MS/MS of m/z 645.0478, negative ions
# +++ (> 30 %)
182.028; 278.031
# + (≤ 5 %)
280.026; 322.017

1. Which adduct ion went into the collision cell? [2M-H]-
2. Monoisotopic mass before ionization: 323.0286
3. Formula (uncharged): C14H13NO4S2
4. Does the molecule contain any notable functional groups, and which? carboxylic acid, amide, thiophene
5. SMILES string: s1c(C(=O)NCc2ccc(C(=O)O)s2)cc2c1CCOC2
6. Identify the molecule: 5-[({4H,6H,7H-thieno[3,2-c]pyran-2-yl}formamido)methyl]thiophene-2-carboxylic acid
7. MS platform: Bruker timsTOF Pro 2
8. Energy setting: 40 eV
9. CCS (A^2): 240.0
